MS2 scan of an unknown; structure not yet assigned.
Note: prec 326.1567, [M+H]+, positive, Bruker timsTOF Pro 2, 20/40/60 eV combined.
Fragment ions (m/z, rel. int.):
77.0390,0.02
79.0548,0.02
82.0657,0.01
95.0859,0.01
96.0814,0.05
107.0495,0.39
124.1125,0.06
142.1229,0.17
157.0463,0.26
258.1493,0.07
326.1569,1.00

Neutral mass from [M+H]+: 326.1567 - 1.0073 = 325.1494 Da.
formula_candidates=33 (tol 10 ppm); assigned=C17H21F2NO3; error=+1.5 ppm; rdbe=7
Top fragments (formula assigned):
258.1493 C16H20NO2+, loss of CH2F2O
157.0463 C8H7F2O+, loss of C9H15NO2
142.1229 C8H16NO+, loss of C9H6F2O2
124.1125 C8H14N+, loss of C9H8F2O3
107.0495 C7H7O+, loss of C10H15F2NO2; hydroxybenzyl
96.0814 C6H10N+, loss of C11H12F2O3
Matched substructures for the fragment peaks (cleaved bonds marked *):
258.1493 *c1ccc(CC(=O)N2CCC3(CCCOC3)C2)cc1
157.0463 *Cc1ccc(OC(F)F)cc1
142.1229 *N1CCC2(CCCOC2)C1
107.0495 *Cc1ccc(O*)cc1
The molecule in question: 2-[4-(difluoromethoxy)phenyl]-1-{7-oxa-2-azaspiro[4.5]decan-2-yl}ethan-1-one (C17H21F2NO3), SMILES O=C(Cc1ccc(OC(F)F)cc1)N1CCC2(CCCOC2)C1.
Stereochemical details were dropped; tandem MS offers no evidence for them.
